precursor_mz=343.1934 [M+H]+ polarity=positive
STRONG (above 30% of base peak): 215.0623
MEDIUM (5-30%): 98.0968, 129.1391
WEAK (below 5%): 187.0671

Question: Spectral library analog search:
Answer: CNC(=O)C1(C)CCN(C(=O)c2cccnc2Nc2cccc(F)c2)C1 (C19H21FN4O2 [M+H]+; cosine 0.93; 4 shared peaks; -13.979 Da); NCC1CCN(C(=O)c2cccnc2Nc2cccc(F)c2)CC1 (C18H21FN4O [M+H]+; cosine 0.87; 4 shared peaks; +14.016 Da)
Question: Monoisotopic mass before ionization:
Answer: 342.1856
Question: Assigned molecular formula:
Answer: C19H23FN4O
Question: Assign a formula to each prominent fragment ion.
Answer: 215.0623 C12H8FN2O+, 129.1391 C7H17N2+, 98.0968 C6H12N+
Question: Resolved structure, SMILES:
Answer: CNCC1CCCN(C(=O)c2cccnc2Nc2cccc(F)c2)C1
Question: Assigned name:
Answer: N-(3-fluorophenyl)-3-{3-[(methylamino)methyl]piperidine-1-carbonyl}pyridin-2-amine
Question: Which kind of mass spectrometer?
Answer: Bruker timsTOF Pro 2
Question: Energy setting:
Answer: 40 eV
Question: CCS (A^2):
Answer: 174.8
